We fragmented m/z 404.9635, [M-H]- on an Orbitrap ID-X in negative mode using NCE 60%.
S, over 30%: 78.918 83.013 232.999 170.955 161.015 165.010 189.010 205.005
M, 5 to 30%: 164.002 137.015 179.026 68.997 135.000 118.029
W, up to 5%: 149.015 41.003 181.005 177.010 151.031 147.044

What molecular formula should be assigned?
C17H12BrClN2O3
The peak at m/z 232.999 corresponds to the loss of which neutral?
C5H5BrN2
What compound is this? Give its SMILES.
CC(=O)C1=C(O)C(=O)N(c2ccc(Br)cn2)C1c1ccc(Cl)cc1
